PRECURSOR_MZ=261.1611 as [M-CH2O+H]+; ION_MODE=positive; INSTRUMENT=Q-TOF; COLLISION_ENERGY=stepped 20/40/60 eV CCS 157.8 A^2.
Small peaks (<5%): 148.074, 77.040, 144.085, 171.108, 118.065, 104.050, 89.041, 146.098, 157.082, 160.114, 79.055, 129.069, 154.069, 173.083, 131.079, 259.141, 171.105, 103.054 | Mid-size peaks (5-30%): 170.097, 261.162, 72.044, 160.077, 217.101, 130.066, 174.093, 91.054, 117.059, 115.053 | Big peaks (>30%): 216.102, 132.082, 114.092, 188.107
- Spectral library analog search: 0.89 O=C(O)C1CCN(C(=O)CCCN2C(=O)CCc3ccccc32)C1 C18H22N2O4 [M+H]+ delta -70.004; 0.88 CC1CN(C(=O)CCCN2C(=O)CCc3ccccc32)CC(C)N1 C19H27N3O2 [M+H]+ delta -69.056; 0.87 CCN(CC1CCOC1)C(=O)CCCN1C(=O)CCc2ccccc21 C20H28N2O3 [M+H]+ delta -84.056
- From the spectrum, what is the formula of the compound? C16H22N2O3
- Give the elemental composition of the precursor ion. C15H21N2O2+
- What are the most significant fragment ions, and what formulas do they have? 216.102 C13H14NO2+; 132.082 C9H10N+; 114.092 C6H12NO+
- Unsaturation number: 7
- Structure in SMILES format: COCc1cccc(NC(=O)CN2CCCCCC2=O)c1
